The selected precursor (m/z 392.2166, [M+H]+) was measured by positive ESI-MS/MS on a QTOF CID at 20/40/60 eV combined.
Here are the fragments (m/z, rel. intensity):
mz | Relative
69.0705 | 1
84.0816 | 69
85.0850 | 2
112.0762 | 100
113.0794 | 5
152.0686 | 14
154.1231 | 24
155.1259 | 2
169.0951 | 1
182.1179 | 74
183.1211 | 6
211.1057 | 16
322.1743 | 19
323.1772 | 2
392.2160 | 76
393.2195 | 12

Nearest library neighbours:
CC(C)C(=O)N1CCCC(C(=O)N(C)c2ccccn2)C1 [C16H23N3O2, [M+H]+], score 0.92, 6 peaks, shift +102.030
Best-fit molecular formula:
C18H28F3N3O3
Label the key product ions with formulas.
322.1743 C14H23F3N3O2+, 182.1179 C10H16NO2+, 154.1231 C9H16NO+, 112.0762 C6H10NO+, 84.0816 C5H10N+
Anyone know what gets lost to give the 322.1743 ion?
C4H6O
Anything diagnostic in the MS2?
84.0816 = tetrahydropyridinium (piperidine type)
SMILES:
CCCC(=O)N1CCCC(C(=O)N2CC(NC(C)=O)CCC2C(F)(F)F)C1
